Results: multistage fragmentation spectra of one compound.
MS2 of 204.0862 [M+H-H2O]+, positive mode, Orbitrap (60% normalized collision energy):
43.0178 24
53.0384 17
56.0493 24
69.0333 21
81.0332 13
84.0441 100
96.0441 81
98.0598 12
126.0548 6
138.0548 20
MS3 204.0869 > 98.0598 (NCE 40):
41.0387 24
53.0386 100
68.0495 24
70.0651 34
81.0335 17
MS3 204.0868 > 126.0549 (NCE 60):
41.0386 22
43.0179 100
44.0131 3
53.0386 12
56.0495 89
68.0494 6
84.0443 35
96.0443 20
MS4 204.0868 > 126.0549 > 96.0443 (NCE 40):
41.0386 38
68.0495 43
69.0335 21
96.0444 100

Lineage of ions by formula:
C8H14NO5+ -(C3H6O4)-> C5H8NO+
C8H14NO5+ -(C2H6O3)-> C6H8NO2+ -(CH2O)-> C5H6NO+
FORMULA	C8H15NO6
CLASS	Carbohydrates and carbohydrate conjugates
NP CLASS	Carbohydrates > Aminosugars and aminoglycosides
SMILES	CC(=O)NC1C(O)OC(CO)C(O)C1O
REPORTED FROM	Homo sapiens, Escherichia coli, Caenorhabditis elegans
